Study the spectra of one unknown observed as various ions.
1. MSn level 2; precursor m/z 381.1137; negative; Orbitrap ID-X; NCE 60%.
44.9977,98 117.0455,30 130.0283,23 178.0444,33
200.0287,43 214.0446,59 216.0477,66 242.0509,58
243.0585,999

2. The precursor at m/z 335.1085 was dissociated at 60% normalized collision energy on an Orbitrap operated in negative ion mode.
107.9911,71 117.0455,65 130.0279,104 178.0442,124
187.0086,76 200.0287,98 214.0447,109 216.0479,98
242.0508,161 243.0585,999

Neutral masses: 336.1155 from 381.1137 as [M+HCOO]-, 336.1158 from 335.1085 as [M-H]-.
FORMULA	C17H16N6S
FRAGMENTS	from the [M-H]- precursor, 243.0585 C11H9N5S-, 242.0508 C11H8N5S-, 178.0442 C8H8N3S-
SMILES	c1nn(Cc2ccccn2)cc1Nc1nc(CC)nc2sccc12
